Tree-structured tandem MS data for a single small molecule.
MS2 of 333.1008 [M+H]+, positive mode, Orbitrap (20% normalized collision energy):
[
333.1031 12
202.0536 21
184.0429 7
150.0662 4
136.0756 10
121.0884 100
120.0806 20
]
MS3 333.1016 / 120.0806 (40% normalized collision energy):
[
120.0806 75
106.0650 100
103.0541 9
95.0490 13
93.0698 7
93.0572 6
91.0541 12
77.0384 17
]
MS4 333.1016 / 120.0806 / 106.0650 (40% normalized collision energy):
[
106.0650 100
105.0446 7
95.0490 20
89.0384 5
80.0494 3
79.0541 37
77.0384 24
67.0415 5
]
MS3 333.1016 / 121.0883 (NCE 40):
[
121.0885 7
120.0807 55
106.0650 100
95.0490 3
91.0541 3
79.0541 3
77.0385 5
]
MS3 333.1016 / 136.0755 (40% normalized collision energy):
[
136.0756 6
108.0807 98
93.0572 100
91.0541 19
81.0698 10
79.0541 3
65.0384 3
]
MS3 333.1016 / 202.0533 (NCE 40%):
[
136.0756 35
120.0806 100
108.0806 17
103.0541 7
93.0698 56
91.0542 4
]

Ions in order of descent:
C15H17N4O3S+, minus C7H7N3O3S gives C8H10N+, minus CH2 gives C7H8N+
C15H17N4O3S+, minus C7H6N3O3S gives C8H11N+
Molecular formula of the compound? C15H16N4O3S
Compound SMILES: Cc1ccc(NS(=O)(=O)c2cc3c(=O)n(C)ncn3c2)cc1C
Title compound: N-(3,4-DIMETHYLPHENYL)-2-METHYL-1-OXO-1H,2H-PYRROLO[1,2-D][1,2,4]TRIAZINE-7-SULFONAMIDE
